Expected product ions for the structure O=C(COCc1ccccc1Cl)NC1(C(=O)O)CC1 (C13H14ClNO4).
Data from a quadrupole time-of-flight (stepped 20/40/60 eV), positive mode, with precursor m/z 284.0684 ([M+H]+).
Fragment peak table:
89.040 (97, C7H5+), 99.001 (55), 125.016 (999, C7H6Cl+)
